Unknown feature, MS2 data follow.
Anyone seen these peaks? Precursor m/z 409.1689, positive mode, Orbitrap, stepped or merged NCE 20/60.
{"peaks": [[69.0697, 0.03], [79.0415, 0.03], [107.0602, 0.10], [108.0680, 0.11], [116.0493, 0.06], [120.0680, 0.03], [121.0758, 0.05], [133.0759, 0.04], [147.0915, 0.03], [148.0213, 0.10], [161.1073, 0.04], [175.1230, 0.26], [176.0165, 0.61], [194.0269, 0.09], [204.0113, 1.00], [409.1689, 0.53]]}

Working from [M+H]+: M = 409.1689 - 1.0073 = 408.1616 Da.
Taking C22H24N4O2S from the 75 candidates at 5 ppm (-0.9 ppm error, RDBE 13).
The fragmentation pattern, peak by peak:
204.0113 C10H6NO2S+, loss of C12H19N3
176.0165 C9H6NOS+, loss of C13H19N3O
175.1230 C11H15N2+, loss of C11H10N2O2S
108.0680 C6H8N2+, loss of C16H17N2O2S
107.0602 C6H7N2+, loss of C16H18N2O2S
Spectrum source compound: CN(CC1CCN(c2ccncc2)CC1)C(=O)c1cccc(Oc2nccs2)c1, C22H24N4O2S.
